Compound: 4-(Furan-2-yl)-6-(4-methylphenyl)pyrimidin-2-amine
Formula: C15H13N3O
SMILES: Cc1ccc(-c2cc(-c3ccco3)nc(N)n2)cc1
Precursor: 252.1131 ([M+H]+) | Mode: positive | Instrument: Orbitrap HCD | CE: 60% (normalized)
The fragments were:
[65.0383 22]
[115.0539 39]
[118.0285 32]
[118.0648 27]
[119.0237 16]
[142.0649 30]
[143.0601 100]
[153.0696 16]
[165.0696 37]
[166.0776 21]
[167.0728 37]
[180.0806 49]
[192.0680 43] [C13H8N2+]
[206.0837 18] [C14H10N2+]
[223.1103 22] [C14H13N3+]
[235.0865 52] [C15H11N2O+]
